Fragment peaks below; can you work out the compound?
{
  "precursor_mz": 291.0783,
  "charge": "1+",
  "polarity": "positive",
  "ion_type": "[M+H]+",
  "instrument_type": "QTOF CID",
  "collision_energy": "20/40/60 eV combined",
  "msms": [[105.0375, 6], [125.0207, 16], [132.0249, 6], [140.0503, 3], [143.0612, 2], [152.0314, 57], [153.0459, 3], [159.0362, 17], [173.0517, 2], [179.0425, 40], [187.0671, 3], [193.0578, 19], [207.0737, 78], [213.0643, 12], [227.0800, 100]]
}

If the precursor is [M+H]+, then M = 291.0783 - 1.0073 = 290.0710 Da.
55 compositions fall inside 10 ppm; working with C12H13F3N2OS (+3.3 ppm; RDBE 6).
The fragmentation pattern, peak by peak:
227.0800 C11H10F3N2+, loss of CH4OS
213.0643 C10H8F3N2+, loss of C2H6OS
187.0671 C11H8FN2+, loss of CH6F2OS
132.0249 C8H3FN+, loss of C4H11F2NOS
105.0375 C4H9OS+, loss of C8H5F3N2
These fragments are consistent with 3-[(1-methanesulfinylpropan-2-yl)amino]-4-(trifluoromethyl)benzonitrile, C12H13F3N2OS (CC(CS(C)=O)Nc1cc(C#N)ccc1C(F)(F)F).
